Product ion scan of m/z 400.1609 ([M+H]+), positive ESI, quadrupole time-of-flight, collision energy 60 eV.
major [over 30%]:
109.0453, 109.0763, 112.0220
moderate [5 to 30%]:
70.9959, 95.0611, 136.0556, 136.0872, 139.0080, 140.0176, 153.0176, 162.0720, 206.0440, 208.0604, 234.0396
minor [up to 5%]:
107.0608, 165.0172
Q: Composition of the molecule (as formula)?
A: C20H22FN5OS
Q: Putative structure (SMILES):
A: Cc1nc(Cc2ccc(F)cc2)sc1C(=O)N1CC(N)C(c2ccnn2C)C1
